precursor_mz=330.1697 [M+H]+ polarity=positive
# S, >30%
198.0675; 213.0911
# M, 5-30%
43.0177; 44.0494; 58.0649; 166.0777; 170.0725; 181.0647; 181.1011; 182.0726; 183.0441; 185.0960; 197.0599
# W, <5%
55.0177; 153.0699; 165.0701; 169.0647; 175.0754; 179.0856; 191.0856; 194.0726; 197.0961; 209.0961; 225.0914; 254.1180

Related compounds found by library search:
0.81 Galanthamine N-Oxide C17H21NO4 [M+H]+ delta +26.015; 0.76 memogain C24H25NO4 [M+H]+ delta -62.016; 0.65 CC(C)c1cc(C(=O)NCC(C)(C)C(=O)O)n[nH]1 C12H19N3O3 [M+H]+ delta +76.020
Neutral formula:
C19H23NO4
Precursor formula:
C19H24NO4+
Product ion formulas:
213.0911 C14H13O2+, 198.0675 C13H10O2+, 183.0441 C12H7O2+, 182.0726 C13H10O+, 58.0649 C3H8N+
Is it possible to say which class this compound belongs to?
Alkaloids and derivatives / Amaryllidaceae alkaloids
Structure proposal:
CN1CCC23C=CC(OC(C)=O)CC2Oc2c(OC)ccc(c23)C1
Name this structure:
O-Acetylgalanthamine
Which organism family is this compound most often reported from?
Amaryllidaceae
Which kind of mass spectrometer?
Orbitrap ID-X
Collision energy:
NCE 60%
